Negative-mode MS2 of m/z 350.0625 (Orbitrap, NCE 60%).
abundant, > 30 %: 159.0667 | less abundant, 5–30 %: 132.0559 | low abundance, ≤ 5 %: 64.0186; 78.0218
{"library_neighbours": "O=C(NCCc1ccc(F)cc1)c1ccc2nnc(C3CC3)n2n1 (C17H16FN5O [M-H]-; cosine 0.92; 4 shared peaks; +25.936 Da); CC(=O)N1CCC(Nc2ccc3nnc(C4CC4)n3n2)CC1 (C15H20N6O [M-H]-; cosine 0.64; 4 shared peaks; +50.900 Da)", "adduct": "[M+Cl]-", "neutral_mass": "315.0932", "candidate_formulas": "C15H11F2N5O (-0.2 ppm), C10H23ClN3O2PS (-1.9 ppm), C17H15ClFN3 (-2.4 ppm), C14H18FNO4S (-3.0 ppm), C12H18ClN5OS (+3.3 ppm); 24 CHNOPSFCl formulas within 5 ppm", "formula": "C15H11F2N5O", "rdbe": "12", "groups": "amide, benzene ring, aryl fluoride", "smiles": "O=C(Nc1ccc(F)c(F)c1)c1ccc2nnc(C3CC3)n2n1"}
